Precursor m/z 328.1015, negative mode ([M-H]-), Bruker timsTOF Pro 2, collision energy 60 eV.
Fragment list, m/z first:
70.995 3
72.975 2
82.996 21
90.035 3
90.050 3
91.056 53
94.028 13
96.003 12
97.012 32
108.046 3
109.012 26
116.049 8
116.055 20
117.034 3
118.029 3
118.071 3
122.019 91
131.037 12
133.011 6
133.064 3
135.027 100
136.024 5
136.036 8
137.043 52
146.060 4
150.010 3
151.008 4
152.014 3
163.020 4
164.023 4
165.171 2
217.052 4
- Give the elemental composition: C18H19NO3S
- Proposed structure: C(=O)(NCCc1ccc(C(=O)O)cc1)C1CC1c1sccc1C
